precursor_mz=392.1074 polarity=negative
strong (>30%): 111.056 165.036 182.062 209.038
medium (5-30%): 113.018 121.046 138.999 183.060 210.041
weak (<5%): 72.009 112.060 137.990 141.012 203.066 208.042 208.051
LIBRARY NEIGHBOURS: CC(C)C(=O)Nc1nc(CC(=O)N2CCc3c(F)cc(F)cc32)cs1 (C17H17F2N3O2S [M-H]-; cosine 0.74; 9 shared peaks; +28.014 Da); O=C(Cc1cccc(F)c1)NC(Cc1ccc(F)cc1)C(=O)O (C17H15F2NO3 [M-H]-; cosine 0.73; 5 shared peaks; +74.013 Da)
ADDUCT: [M-H]-
CANDIDATE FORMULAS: C12H21FN7O3PS (-0.4 ppm), C18H20FN3O4S (-3.0 ppm), C13H26ClF2N3O2S2 (+6.0 ppm), C17H15N9OS (+6.7 ppm); 147 CHNOPSFCl formulas within 10 ppm
FORMULA: C18H20FN3O4S
FRAGMENTS: 183.060 C8H11N2OS-; 182.062 C9H9FNO2-; 165.036 C9H6FO2-; 121.046 C8H6F-; 113.018 C4H5N2S-
RDBE: 10
GROUPS: carboxylic acid, amide, benzene ring, thiazole, aryl fluoride
SMILES: CC(C)C(=O)Nc1nc(CC(=O)NC(Cc2ccc(F)cc2)C(=O)O)cs1
INSTRUMENT: Bruker timsTOF Pro 2
COLLISION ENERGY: 40 eV
CCS: 203.9
